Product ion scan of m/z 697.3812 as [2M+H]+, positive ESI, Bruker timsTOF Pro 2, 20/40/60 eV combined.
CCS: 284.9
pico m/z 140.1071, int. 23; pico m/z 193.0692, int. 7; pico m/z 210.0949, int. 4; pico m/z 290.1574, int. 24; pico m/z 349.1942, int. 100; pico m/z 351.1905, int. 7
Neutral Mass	348.1871
Formula	C19H28N2O2S
Precursor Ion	C38H57N4O4S2+
Fragments	349.1942 C19H29N2O2S+, 290.1574 C17H24NOS+, 140.1071 C8H14NO+
Groups	amide, thiophene
Smiles	CC(=O)NC1CCC(NC(=O)c2csc(C3CCCCC3)c2)CC1
